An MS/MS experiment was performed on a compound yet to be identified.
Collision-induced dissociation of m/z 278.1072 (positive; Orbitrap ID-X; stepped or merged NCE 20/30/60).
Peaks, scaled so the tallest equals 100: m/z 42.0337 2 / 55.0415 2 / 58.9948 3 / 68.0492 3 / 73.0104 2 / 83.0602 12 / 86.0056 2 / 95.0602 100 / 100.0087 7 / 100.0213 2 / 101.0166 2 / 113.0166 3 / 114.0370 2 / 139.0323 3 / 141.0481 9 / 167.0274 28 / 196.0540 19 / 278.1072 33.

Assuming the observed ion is [M+H]+, M is 278.1072 - 1.0073 = 277.0999 Da.
Neutral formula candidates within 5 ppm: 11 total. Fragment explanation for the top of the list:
C12H15N5OS +0.7 ppm, 100%
C11H17ClFN3O2 +2.1 ppm, 60%
C9H16FN5O2S -3.4 ppm, 100%
Result: C12H15N5OS (+0.7 ppm, RDBE 8). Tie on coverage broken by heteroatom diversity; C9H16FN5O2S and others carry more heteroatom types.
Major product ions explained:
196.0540 C8H10N3OS+, loss of C4H6N2
167.0274 C7H7N2OS+, loss of C5H9N3
141.0481 C6H9N2S+, loss of C6H7N3O
100.0087 C3H4N2S+, loss of C9H12N3O
95.0602 C5H7N2+, loss of C7H9N3OS
83.0602 C4H7N2+, loss of C8H9N3OS
Q: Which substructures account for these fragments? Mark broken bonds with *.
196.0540 *CNC(=O)c1cnc(NC2CC2)s1
167.0274 *C(=O)c1cnc(NC2CC2)s1
141.0481 *c1cnc(NC2CC2)s1
100.0087 *Nc1ncc(*)s1
Solution: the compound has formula C12H15N5OS and SMILES c1(NC2CC2)ncc(C(=O)NCc2ccnn2C)s1.
Isomers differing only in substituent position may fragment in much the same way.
